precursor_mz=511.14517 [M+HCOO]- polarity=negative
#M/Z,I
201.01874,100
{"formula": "C22H26O11", "fragments": "201.01874 C11H5O4-", "class": "Phenylpropanoids and polyketides > Coumarins and derivatives > Furanocoumarins", "groups": "alcohol; glycoside; benzene ring; furan", "smiles": "o1c(=O)ccc2c(OCC(O)C(C)(C)OC3OC(CO)C(O)C(O)C3O)c3ccoc3cc12", "reported_from": "Prangos pabularia", "instrument": "Orbitrap ID-X", "collision_energy": "NCE 20%"}
